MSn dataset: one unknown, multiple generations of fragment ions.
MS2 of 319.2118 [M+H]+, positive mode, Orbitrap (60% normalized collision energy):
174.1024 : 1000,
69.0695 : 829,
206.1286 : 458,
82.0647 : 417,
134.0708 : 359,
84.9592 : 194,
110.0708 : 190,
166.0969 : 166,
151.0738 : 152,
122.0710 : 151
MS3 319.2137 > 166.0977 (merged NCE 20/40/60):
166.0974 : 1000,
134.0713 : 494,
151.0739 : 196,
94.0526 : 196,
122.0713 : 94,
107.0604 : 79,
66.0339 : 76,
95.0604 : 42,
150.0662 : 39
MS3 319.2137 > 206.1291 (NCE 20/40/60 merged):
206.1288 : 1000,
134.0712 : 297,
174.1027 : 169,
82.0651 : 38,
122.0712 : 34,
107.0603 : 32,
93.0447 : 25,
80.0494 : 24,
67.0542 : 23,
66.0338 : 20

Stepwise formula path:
C17H27N4O2+ -(C9H15NO)-> C8H12N3O+
C17H27N4O2+ -(C6H11NO)-> C11H16N3O+
Neutral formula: C17H26N4O2. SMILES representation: COC1CC(CNC(=O)C2CCCC2)N(c2cc(C)ncn2)C1.
